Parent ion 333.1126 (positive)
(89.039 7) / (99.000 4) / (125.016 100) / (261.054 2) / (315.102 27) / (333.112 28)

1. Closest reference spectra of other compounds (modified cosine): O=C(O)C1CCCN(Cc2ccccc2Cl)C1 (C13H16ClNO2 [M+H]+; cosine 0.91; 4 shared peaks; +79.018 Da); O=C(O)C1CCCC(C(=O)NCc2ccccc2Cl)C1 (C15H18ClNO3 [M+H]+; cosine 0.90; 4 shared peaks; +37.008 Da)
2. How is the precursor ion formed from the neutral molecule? [M+H]+
3. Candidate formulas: C16H17ClN4O2 (+4.0 ppm), C16H25ClOS2 (+5.4 ppm), C22H17FS (+5.5 ppm), C9H13F5N6O2 (+10.0 ppm); 80 CHNOPSFCl formulas within 10 ppm
4. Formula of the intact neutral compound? C16H17ClN4O2
5. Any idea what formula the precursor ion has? C16H18ClN4O2+
6. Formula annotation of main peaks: 315.102 C16H16ClN4O+, 125.016 C7H6Cl+, 89.039 C7H5+
7. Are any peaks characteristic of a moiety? 125.016 = chlorobenzyl
8. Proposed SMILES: C(c1ccc(Cl)cc1)n1ncc2c(=O)n(CC(C)(C)O)cnc21
9. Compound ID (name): 1-[(4-chlorophenyl)methyl]-5-(2-hydroxy-2-methylpropyl)-1H,4H,5H-pyrazolo[3,4-d]pyrimidin-4-one
10. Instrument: Bruker timsTOF Pro 2
11. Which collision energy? 20/40/60 eV combined
12. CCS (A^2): 180.7
